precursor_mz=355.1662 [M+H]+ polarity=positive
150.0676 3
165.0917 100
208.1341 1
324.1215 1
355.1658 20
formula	C20H22N2O4
fragments	165.0917 C10H13O2+, 150.0676 C9H10O2+
groups	amide; methoxy; nitrile; benzene ring
smiles	c1cc(OC)c(OC)cc1CCN(C)C(=O)COc1cccc(C#N)c1
name	2-(3-cyanophenoxy)-N-[2-(3,4-dimethoxyphenyl)ethyl]-N-methylacetamide
instrument	Bruker timsTOF Pro 2
collision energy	20 eV
ccs	179.3
